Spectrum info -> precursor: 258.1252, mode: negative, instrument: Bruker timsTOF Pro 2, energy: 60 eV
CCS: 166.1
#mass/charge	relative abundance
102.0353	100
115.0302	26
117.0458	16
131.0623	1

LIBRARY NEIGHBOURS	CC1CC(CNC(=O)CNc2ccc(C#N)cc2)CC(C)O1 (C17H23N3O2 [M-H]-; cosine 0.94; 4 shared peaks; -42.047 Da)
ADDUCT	[M-H]-
CANDIDATE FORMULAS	C6H19ClFN7O (+0.4 ppm), C14H17N3O2 (+1.5 ppm), C13H22ClNO2 (-5.5 ppm), C8H19F2N3O4 (-7.3 ppm), C7H14FN9O (+7.5 ppm); 12 CHNOPSFCl formulas within 10 ppm
FORMULA	C14H17N3O2
FRAGMENTS	117.0458 C7H5N2-; 115.0302 C7H3N2-; 102.0353 C7H4N-
SMILES	N#Cc1ccc(NCC(=O)NC2CCOCC2)cc1
